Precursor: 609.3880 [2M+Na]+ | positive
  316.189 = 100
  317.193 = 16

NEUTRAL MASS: 293.1991
FORMULA: C17H27NO3
FRAGMENTS: 316.189 C17H27NNaO3+
INSTRUMENT: Bruker timsTOF Pro 2
COLLISION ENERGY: 40 eV
CCS: 244.8
